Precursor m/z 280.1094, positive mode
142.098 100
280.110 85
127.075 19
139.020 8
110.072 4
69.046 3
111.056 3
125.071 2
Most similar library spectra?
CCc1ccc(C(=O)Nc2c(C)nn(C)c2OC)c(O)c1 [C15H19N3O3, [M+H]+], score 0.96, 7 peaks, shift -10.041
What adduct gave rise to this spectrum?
[M+H]+
Which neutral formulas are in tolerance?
C13H14FN3O3 (+0.7 ppm), C10H19Cl2N5 (+1.3 ppm), C11H16F3N3S (+1.5 ppm), C11H19FNO4P (-5.2 ppm), C11H11F2N7 (-8.2 ppm); 26 CHNOPSFCl formulas within 10 ppm
Molecular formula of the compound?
C13H14FN3O3
Connectivity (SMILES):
COc1c(NC(=O)c2c(O)cccc2F)c(C)nn1C
MS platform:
Bruker timsTOF Pro 2
Collision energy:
20/40/60 eV combined
CCS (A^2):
162.6
